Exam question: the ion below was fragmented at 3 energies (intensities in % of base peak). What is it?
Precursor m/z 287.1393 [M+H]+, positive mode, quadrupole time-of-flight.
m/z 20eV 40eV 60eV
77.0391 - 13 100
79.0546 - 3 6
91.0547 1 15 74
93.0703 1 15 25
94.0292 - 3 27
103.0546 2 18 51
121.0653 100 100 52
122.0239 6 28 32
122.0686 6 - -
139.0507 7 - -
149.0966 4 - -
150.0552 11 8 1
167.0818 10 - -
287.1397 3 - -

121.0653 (C8H9O+) is most intense at low collision energy but is overtaken by 77.0391 (C6H5+) at high collision energy.
FRAGMENTS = 167.0818 C8H11N2O2+, 150.0552 C8H8NO2+, 122.0239 C6H4NO2+, 121.0653 C8H9O+, 103.0546 C8H7+, 94.0292 C5H4NO+, 93.0703 C7H9+, 91.0547 C7H7+
FORMULA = C16H18N2O3
SMILES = CCOc1ncccc1C(=O)NC1CCCc2occc21
